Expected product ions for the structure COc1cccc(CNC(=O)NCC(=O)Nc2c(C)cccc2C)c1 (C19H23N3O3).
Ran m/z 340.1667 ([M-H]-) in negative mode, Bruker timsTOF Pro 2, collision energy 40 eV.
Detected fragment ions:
m/e  height
120.082  519
130.066  99
159.093  581
177.103  999
